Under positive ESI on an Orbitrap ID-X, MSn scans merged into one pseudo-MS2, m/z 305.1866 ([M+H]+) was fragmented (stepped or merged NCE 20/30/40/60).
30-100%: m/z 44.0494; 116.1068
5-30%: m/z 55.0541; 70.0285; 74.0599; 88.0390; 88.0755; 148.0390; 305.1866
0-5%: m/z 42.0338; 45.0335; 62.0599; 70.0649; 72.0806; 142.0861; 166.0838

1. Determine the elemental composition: C17H24N2O3
2. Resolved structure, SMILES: CC1CCOCCN1C(=O)Nc1cccc2c1OC(C)(C)C2
